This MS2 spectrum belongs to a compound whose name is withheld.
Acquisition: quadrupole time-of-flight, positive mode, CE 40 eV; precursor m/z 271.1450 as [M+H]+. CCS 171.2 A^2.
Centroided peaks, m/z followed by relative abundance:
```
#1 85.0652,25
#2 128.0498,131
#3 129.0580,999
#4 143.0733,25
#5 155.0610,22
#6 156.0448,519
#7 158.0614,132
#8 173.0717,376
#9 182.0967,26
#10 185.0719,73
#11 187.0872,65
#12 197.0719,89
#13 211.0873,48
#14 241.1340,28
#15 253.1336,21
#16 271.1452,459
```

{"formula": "C16H18N2O2", "smiles": "CC1(CNC(=O)c2ccc3ncccc3c2)CCCO1"}
